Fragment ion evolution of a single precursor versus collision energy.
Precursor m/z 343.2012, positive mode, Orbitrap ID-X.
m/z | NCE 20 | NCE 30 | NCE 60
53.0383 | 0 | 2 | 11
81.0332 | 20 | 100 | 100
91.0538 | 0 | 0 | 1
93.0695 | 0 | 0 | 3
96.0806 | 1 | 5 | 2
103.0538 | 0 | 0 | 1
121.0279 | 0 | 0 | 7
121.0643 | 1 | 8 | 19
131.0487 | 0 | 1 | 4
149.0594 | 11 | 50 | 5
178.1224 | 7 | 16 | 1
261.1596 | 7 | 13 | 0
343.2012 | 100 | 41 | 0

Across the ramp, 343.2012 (C20H27N2O3+) is the base peak at the low end and 81.0332 (C5H5O+) at the high end.
Q: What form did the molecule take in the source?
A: [M+H]+
Q: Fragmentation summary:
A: 261.1596 C15H21N2O2+, 178.1224 C11H16NO+, 149.0594 C9H9O2+, 121.0643 C8H9O+, 81.0332 C5H5O+, 53.0383 C4H5+
Q: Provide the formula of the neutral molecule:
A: C20H26N2O3
Q: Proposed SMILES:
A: CCOc1ccccc1C(=O)NCC1CCN(Cc2ccco2)CC1
